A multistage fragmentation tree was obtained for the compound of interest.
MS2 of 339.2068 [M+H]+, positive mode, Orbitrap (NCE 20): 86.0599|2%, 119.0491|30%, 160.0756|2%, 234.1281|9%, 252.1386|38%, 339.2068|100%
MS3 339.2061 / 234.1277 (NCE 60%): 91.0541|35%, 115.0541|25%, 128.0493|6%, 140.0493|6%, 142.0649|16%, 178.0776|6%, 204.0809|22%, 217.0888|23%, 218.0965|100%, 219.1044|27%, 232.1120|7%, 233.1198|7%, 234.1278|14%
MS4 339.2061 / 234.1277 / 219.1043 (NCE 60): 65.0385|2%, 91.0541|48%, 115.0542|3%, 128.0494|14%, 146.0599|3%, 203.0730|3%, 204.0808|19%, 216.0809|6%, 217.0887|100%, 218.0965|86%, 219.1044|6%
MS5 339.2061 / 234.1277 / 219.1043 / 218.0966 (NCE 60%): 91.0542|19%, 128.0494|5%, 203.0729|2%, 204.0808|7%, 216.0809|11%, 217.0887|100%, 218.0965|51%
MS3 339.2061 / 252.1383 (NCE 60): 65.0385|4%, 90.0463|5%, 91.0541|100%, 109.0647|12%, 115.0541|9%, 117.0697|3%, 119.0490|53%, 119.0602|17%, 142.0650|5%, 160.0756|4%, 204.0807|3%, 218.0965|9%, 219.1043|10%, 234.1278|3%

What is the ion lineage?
C21H27N2O2+, minus C4H11NO2 gives C17H16N+, minus CH3 gives C16H13N+, minus H gives C16H12N+
C21H27N2O2+, minus C4H9NO gives C17H18NO+
formula	C21H26N2O2
smiles	C1COCCN1Cc1ccc(C(=O)Nc2ccccc2C(C)C)cc1
